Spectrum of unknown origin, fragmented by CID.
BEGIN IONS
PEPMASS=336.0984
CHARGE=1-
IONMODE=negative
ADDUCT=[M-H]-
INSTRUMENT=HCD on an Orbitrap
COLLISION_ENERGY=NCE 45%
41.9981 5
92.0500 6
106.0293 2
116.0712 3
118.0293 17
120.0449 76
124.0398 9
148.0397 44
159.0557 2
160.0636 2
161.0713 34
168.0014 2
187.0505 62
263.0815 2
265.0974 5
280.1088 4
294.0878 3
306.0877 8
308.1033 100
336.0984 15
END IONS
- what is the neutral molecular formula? C18H15N3O4
- Top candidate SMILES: O=C1CCc2cc(NC(=O)c3ccc4c(c3)OCC(=O)N4)ccc2N1
